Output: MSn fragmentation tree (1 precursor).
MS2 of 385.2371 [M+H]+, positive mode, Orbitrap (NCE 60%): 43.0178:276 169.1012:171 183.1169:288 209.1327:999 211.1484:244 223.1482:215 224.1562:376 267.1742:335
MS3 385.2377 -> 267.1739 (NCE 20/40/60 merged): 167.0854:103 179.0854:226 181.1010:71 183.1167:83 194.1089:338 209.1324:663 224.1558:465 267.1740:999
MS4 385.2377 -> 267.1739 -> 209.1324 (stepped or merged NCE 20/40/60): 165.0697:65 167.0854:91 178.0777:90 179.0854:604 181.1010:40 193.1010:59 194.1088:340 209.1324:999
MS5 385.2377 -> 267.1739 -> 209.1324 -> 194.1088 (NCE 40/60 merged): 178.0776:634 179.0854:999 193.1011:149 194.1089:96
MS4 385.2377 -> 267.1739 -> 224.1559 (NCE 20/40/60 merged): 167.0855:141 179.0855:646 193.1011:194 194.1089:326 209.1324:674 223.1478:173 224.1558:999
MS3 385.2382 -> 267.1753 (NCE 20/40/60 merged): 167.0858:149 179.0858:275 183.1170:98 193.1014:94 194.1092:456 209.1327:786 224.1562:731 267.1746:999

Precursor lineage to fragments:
C24H33O4+ -(C5H10O3)-> C19H23O+ -(C3H6O)-> C16H17+ -(CH3)-> C15H14+
C24H33O4+ -(C5H10O3)-> C19H23O+ -(C2H3O)-> C17H20+
1. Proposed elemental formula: C24H32O4
2. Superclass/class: Steroids and steroid derivatives / Pregnane steroids
3. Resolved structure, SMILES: CC12CCC3C(C=C(C)C4=CC(=O)CCC43C)C1CCC2(OC(C)=O)C(C)=O
4. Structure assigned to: Megestrol acetate
